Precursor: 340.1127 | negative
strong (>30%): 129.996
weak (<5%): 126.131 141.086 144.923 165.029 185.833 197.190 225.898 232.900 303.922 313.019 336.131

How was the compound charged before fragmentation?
[M-H]-
Monoisotopic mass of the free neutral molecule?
341.1198
Candidate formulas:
C18H19N3O2S (+0.5 ppm), C26H15N (-1.4 ppm), C15H23ClF3NS (+2.3 ppm); 61 CHNOPSFCl formulas within 10 ppm
Molecular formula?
C18H19N3O2S
Composition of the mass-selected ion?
C18H18N3O2S-
Which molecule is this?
2-({[(9-ethyl-9H-carbazol-3-yl)carbamoyl]methyl}sulfanyl)acetamide
Which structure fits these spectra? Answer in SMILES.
c12ccccc1c1cc(NC(=O)CSCC(N)=O)ccc1n2CC
Which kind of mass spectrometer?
Bruker timsTOF Pro 2
Collision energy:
20 eV
CCS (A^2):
211.7
